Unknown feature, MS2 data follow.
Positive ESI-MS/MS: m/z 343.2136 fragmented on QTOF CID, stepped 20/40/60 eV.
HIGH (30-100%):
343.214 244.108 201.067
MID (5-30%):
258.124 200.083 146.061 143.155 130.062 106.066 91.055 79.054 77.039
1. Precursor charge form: [M+H]+
2. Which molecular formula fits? C19H26N4O2
3. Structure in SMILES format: Cc1ccc(-n2[nH]c(C(=O)N3CCN(C)CC3C(C)C)cc2=O)cc1
